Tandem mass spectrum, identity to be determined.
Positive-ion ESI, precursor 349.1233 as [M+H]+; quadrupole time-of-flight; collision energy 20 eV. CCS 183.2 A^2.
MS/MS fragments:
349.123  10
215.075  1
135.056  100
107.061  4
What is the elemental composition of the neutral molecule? C17H18ClFN4O. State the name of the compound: 1-[4-(2-chloro-4-fluorophenyl)piperazin-1-yl]-3-(pyrimidin-2-yl)propan-1-one. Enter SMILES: O=C(CCc1ncccn1)N1CCN(c2ccc(F)cc2Cl)CC1.
